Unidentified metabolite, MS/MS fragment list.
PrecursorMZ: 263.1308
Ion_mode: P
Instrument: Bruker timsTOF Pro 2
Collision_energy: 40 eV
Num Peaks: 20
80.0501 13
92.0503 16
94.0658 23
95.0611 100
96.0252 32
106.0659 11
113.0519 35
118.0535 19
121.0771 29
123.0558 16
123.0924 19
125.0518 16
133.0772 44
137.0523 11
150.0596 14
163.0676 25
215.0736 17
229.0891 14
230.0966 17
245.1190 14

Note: [M+H]+ assumed; M = 263.1308 - 1.0073 = 262.1235 Da.
For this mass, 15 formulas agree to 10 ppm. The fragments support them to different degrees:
C13H15FN4O +2.0 ppm, 94%
C10H16F2N4O2 -2.3 ppm, 82%
C11H20FN2O2P -4.3 ppm, 85%
C16H14N4 +6.4 ppm, 60%
C8H18N6O2S +8.9 ppm, 80%
Selected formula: C13H15FN4O (error +2.0 ppm, RDBE 8).
Fragment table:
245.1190 C13H14FN4+, loss of water (H2O)
230.0966 C12H11FN4+, loss of CH5O
229.0891 C12H10FN4+, loss of CH6O
215.0736 C11H8FN4+, loss of C2H8O
163.0676 C9H8FN2+, loss of C4H8N2O
125.0518 C6H6FN2+, loss of C7H10N2O
123.0558 C6H7N2O+, loss of C7H9FN2
113.0519 C5H6FN2+, loss of C8H10N2O
96.0252 C5H3FN+, loss of C8H13N3O
Fragment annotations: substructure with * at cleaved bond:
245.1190 *CCC(Nc1ncccc1F)C(*)c1cnn(C)c1
230.0966 *CC(Nc1ncccc1F)C(*)c1cnn(C)c1
229.0891 *CC(Nc1ncccc1F)C(*)c1cnn(C)c1
215.0736 *C(Nc1ncccc1F)C(*)c1cnn(C)c1
Assigned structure Cn1cc(C2OCCC2Nc2ncccc2F)cn1; molecular formula C13H15FN4O.
